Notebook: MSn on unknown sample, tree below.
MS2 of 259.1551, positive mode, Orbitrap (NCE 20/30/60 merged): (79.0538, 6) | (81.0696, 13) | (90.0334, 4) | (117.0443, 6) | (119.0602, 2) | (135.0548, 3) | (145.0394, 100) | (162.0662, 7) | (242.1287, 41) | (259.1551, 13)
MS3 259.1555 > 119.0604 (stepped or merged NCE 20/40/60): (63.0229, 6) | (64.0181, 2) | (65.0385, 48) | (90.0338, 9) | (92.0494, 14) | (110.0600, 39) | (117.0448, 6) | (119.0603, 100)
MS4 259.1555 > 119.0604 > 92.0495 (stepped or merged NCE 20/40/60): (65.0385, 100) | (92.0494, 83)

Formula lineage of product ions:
C14H19N4O+ -(C7H12N2O)-> C7H7N2+ -(CHN)-> C6H6N+
ADDUCT	[M+H]+
FORMULA	C14H18N4O
SMILES	NC1CCC(NC(=O)c2cnn3ccccc23)CC1
